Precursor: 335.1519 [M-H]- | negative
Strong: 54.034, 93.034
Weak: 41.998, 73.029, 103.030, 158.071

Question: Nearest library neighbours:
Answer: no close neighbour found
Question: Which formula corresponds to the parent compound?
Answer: C19H20N4O2
Question: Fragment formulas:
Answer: 93.034 C6H5O-, 54.034 C3H4N-, 41.998 CNO-
Question: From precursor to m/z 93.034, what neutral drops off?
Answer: C13H14N4O
Question: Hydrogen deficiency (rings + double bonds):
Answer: 12
Question: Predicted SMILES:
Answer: CC(Oc1ccccc1)C(=O)NCc1cc(-c2ccncc2)nn1C
Question: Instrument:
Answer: Orbitrap ID-X
Question: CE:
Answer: NCE 60%
